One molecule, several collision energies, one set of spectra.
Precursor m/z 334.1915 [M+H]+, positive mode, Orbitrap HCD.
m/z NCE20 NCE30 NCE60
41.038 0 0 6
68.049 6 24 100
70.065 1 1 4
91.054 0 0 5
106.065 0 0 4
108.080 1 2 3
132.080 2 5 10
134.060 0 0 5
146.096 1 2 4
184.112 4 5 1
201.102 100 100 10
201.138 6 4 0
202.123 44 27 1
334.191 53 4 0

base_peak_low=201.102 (C12H13N2O+); base_peak_high=68.049 (C4H6N+)
Give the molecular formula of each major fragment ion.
201.102 C12H13N2O+, 68.049 C4H6N+
What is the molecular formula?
C21H23N3O
In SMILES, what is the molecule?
Cc1ccccc1NC(=O)NCC#CCN1CCc2ccccc2C1
